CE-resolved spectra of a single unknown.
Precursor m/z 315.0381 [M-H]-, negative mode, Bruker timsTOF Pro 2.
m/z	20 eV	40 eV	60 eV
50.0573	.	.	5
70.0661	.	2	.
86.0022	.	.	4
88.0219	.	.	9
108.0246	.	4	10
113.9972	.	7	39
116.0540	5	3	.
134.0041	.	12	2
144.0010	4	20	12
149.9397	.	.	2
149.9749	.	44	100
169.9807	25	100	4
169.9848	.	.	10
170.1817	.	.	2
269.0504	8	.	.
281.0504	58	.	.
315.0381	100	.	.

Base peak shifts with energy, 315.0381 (C13H13ClFN2O2S-) first, then 149.9749 (C7HClNO-) at the top of the ramp.
Q: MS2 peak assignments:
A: 281.0504 C13H11ClFN2O2-; 149.9749 C7HClNO-; 144.0010 C6H4ClFN-; 134.0041 C7HFNO-
Q: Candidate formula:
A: C13H14ClFN2O2S
Q: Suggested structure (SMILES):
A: CN(C(=O)C(=O)Nc1ccc(F)cc1Cl)C1CCSC1
